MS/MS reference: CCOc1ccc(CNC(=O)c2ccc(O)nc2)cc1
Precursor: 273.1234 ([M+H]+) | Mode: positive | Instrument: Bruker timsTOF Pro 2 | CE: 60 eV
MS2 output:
77.038	47
78.034	4
79.054	9
94.029	4
95.036	2
107.049	100
122.024	2
122.061	2
